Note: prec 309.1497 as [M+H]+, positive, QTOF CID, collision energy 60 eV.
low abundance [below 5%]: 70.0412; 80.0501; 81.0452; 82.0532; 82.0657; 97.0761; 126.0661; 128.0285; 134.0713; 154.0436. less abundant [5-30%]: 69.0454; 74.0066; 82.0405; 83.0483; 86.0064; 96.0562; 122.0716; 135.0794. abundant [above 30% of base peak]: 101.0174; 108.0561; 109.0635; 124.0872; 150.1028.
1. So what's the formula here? C13H20N6OS
2. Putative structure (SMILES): COC(C)c1nsc(NC(C)c2nnc3n2CCCC3)n1
3. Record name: 3-(1-methoxyethyl)-N-(1-{5H,6H,7H,8H-[1,2,4]triazolo[4,3-a]pyridin-3-yl}ethyl)-1,2,4-thiadiazol-5-amine
